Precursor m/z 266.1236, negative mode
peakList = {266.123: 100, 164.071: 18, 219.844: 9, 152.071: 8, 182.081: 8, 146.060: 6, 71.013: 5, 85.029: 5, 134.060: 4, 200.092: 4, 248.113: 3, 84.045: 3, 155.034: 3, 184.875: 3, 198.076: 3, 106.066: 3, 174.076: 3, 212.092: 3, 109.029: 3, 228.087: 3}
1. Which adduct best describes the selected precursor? [M-H]-
2. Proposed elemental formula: C10H21NO7
3. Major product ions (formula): 248.113 C10H18NO6-; 200.092 C9H14NO4-; 182.081 C9H12NO3-; 155.034 C7H7O4-; 152.071 C8H10NO2-; 85.029 C4H5O2-; 84.045 C4H6NO-; 71.013 C3H3O2-
4. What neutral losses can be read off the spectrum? H2O (water) to 248.113
5. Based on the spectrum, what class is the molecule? Organooxygen compounds / Alcohols and polyols
6. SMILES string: OCC(CO)NC1CC(O)(CO)C(O)C(O)C1O
7. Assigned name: voglibose
8. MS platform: Orbitrap ID-X
9. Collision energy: merged NCE 20/30/60
